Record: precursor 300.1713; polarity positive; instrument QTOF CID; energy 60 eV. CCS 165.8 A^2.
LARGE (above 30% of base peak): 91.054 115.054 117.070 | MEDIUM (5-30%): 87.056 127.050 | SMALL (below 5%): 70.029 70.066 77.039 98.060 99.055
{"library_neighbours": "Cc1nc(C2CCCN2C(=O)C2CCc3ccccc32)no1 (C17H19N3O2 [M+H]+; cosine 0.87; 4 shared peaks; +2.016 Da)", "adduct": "[M+H]+", "candidate_formulas": "C11H27Cl2N5 (-1.1 ppm), C17H21N3O2 (+2.2 ppm), C11H23F2N3O4 (-5.5 ppm), C12H27FNO4P (-7.2 ppm), C10H18FN9O (+7.3 ppm); 22 CHNOPSFCl formulas within 10 ppm", "formula": "C17H21N3O2", "diagnostic_ions": "91.054 = benzyl/tropylium", "smiles": "c1ccc2c(c1)CCC2N(CC(=O)N1CCNC1=O)C1CC1"}
